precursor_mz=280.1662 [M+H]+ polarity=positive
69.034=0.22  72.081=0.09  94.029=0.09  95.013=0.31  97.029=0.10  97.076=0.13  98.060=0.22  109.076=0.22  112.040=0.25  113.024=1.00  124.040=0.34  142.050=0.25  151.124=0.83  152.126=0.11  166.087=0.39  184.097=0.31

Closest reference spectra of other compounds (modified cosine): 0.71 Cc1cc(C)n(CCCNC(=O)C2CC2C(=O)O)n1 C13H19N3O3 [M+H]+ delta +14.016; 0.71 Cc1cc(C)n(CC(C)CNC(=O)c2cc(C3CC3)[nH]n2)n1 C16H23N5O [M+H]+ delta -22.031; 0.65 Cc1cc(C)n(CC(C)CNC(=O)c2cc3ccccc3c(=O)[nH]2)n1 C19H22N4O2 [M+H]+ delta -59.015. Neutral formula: C14H21N3O3. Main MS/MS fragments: 184.097 C9H14NO3+; 166.087 C9H12NO2+; 151.124 C9H15N2+; 142.050 C6H8NO3+; 124.040 C6H6NO2+; 113.024 C5H5O3+; 112.040 C5H6NO2+; 95.013 C5H3O2+. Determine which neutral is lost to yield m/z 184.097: C5H8N2. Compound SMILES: Cc1cc(C)n(CC(C)CNC(=O)C2(C(=O)O)CC2)n1. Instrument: Bruker timsTOF Pro 2. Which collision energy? 40 eV. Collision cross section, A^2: 164.1.
